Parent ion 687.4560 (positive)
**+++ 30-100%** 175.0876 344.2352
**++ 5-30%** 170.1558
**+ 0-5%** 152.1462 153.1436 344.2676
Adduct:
[2M+H]+
Anyone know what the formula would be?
C20H29N3O2
Identify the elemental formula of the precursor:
C40H59N6O4+
Q: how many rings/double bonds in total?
8
SMILES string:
O=C(Nc1cnc2c(c1)CCCC2)N1CCC(O)C(C2CCCC2)C1
MS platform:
Bruker timsTOF Pro 2
Energy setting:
60 eV
